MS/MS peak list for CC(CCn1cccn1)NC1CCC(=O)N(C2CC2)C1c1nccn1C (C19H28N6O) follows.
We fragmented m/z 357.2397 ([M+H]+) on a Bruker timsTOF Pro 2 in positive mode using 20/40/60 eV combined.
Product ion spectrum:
83.0605 19% = C4H7N2+
95.0608 29% = C5H7N2+
110.0606 34% = C6H8NO+
123.0921 60% = C7H11N2+
138.0919 44% = C8H12NO+
178.0980 24% = C9H12N3O+
206.1293 24% = C11H16N3O+
232.1445 23% = C13H18N3O+
289.2026 26% = C16H25N4O+
300.1823 100% = C16H22N5O+
357.2400 34% = C19H29N6O+
Collision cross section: 180.3
